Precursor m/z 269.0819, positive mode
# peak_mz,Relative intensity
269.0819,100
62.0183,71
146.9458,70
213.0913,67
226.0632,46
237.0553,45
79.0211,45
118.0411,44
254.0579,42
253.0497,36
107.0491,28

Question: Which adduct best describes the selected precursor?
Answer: [M+H-H2O]+
Question: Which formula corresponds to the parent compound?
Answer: C16H14O5
Question: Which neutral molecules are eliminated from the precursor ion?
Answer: CH3 (a methyl radical) to 254.0579, CH4O (methanol) to 237.0553
Question: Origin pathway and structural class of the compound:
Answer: Shikimates and Phenylpropanoids; Flavonoids
Question: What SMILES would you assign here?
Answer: c1(O)cc(O)cc2c1C(=O)CC(c1ccc(OC)cc1)O2
Question: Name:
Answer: Isosakuranetin
Question: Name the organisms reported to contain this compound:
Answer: Chromolaena odorata, Artemisia campestris, Populus tremuloides and 31 more
Question: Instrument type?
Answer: Orbitrap ID-X
Question: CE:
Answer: 45% (normalized)
